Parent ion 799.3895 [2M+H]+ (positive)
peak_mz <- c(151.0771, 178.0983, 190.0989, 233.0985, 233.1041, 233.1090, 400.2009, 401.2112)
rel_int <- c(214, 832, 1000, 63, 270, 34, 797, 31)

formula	C20H25N5O4
rdbe	11
smiles	COc1ccc(CNC(=O)NCc2c(C)nc3c(c2C)c(=O)[nH]n3C)cc1OC
instrument	Bruker timsTOF Pro 2
collision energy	60 eV
ccs	253.4
